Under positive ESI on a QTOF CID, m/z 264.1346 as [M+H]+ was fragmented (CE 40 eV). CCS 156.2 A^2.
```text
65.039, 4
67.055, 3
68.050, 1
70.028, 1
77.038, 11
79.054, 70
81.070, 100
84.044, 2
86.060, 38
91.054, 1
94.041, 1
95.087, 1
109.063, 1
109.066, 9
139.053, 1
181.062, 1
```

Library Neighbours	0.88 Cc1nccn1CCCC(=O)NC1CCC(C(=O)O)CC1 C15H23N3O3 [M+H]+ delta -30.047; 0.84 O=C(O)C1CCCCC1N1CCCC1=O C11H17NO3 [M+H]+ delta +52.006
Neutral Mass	263.1270
Candidate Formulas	C13H17N3O3 (+1.3 ppm), C11H22NO4P (-5.0 ppm), C13H20ClF2N (+7.9 ppm); 11 CHNOPSFCl formulas within 10 ppm
Formula	C13H17N3O3
Precursor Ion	C13H18N3O3+
Smiles	O=C(C1CC1C1CC1)N1CCOCC1c1ncon1
Name	4-{[1,1'-bi(cyclopropane)]-2-carbonyl}-3-(1,2,4-oxadiazol-3-yl)morpholine
